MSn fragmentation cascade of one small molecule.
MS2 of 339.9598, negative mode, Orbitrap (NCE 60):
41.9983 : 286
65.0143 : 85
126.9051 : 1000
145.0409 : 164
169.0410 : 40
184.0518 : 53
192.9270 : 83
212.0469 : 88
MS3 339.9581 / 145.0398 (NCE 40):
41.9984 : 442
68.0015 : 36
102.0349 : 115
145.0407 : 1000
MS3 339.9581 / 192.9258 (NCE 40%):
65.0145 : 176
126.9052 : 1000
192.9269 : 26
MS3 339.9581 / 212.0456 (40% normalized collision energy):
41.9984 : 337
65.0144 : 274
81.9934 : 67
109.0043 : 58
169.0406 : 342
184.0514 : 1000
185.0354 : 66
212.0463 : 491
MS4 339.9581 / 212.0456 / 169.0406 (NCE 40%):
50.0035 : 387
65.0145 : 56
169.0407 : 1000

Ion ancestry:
C11H7IN3O2-, minus C8H5NO2 gives C3H2IN2-
C11H7IN3O2-, minus HI gives C11H6N3O2-, minus CHNO gives C10H5N2O-
{"adduct": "[M-H]-", "formula": "C11H8IN3O2", "smiles": "[nH]1c(NC(=O)c2ccccc2)c(I)cnc1=O"}
